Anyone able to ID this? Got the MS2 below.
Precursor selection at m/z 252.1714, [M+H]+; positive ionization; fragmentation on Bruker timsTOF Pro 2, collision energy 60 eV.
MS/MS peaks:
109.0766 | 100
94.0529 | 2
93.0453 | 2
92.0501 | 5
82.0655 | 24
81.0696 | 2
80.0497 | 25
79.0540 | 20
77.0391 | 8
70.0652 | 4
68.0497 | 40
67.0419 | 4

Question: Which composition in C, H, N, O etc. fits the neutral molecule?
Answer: C13H21N3O2
Question: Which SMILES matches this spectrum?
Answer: Cc1cc(C)n(CC(=O)N2CC(C)OCC2C)n1
